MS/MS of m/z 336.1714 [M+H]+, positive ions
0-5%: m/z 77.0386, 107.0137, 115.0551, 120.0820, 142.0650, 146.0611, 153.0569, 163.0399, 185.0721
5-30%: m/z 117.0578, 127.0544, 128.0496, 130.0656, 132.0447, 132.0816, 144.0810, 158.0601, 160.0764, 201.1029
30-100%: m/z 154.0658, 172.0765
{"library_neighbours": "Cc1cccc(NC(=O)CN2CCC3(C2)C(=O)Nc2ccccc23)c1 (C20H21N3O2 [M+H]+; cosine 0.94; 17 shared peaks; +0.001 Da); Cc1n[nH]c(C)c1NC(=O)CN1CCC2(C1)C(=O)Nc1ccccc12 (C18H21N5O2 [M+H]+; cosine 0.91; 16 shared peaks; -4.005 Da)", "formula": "C20H21N3O2", "fragments": "172.0765 C11H10NO+, 154.0658 C11H8N+, 127.0544 C10H7+", "smiles": "Cc1ccccc1NC(=O)CN1CCC2(C1)C(=O)Nc1ccccc12", "instrument": "Bruker timsTOF Pro 2", "collision_energy": "60 eV", "ccs": "184.4"}
